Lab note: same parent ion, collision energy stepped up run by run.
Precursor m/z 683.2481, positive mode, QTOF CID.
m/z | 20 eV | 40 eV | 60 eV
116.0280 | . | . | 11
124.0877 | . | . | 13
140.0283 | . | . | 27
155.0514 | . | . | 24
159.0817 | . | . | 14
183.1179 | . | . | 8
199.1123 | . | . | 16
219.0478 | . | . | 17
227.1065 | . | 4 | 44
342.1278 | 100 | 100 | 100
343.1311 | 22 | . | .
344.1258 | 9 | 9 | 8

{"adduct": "[2M+H]+", "fragments": "219.0478 C12H11O2S+; 159.0817 C11H11O+; 140.0283 C5H6N3S+; 124.0877 C6H10N3+; 116.0280 C3H6N3S+", "formula": "C18H19N3O2S", "smiles": "C=CCn1c(C)nnc1SCc1cc(=O)oc2cc(C)c(C)cc12", "name": "6,7-dimethyl-4-({[5-methyl-4-(prop-2-en-1-yl)-4H-1,2,4-triazol-3-yl]sulfanyl}methyl)-2H-chromen-2-one"}
